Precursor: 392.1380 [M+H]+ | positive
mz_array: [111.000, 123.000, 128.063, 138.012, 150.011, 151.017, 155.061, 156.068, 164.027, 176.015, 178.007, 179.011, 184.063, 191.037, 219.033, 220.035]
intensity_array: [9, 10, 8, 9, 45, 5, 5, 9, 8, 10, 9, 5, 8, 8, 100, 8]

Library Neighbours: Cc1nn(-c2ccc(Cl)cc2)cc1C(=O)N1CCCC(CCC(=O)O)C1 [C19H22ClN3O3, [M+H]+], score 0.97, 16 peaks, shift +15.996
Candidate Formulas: C19H22ClN3O4 (+2.1 ppm), C11H26ClN5O6S (+3.8 ppm), C12H25NO13 (-4.8 ppm), C12H19ClFN9O3 (+6.1 ppm); 124 CHNOPSFCl formulas within 10 ppm
Formula: C19H22ClN3O4
Smiles: Cc1nn(-c2ccc(Cl)cc2)cc1C(=O)N(CCC(=O)O)CC1CCCO1
Instrument: Bruker timsTOF Pro 2
Collision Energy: 60 eV
Ccs: 196.8
